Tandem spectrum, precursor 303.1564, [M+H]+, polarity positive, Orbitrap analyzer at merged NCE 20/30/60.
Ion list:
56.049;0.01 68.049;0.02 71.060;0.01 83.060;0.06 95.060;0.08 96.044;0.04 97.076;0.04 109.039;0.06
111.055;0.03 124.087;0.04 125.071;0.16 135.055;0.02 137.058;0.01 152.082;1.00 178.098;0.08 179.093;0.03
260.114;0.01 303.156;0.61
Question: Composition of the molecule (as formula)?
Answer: C14H18N6O2
Question: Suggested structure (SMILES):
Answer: COc1ccnc(N2CCN(c3nccn(C)c3=O)CC2)n1
